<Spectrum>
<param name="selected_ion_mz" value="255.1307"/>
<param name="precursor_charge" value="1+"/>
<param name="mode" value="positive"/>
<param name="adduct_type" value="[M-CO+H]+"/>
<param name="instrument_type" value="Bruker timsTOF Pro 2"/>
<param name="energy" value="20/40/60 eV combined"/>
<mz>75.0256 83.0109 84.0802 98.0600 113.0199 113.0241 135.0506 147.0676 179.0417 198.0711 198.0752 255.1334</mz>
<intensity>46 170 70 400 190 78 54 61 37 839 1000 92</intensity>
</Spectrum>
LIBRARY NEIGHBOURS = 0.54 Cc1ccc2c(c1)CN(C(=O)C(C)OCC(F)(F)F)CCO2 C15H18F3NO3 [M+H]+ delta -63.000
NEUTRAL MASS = 282.1191
FORMULA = C11H17F3N2O3
PRECURSOR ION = C10H18F3N2O2+
FRAGMENTS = 198.0752 C7H11F3NO2+; 98.0600 C5H8NO+; 83.0109 C2H2F3+
GROUPS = amide; lactam; piperazine; trifluoromethyl
SMILES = CCC1C(=O)NCCN1C(=O)CCOCC(F)(F)F
